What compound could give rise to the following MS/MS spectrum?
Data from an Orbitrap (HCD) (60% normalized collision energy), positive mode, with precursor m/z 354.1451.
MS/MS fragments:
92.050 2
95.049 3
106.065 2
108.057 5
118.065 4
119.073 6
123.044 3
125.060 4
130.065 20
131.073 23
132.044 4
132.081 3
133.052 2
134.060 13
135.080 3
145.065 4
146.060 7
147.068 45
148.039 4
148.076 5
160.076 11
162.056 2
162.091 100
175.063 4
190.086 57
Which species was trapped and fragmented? [M+H]+
Elemental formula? C19H19N3O4
Assigned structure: COc1cccc(N2CC(NC(=O)c3cccc(C(N)=O)c3)CC2=O)c1
